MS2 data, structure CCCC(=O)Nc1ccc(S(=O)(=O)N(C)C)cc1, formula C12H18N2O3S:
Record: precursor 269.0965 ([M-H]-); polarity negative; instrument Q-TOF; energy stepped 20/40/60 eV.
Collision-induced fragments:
LARGE [over 30%]	118.030 [C7H4NO-] 161.085 [C10H11NO-] 269.097 [C12H17N2O3S-]
MEDIUM [5 to 30%]	91.043 [C6H5N-] 134.025 177.080 225.047 [C10H11NO3S-]
SMALL [up to 5%]	199.055 [C8H11N2O2S-]
CCS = 164.6
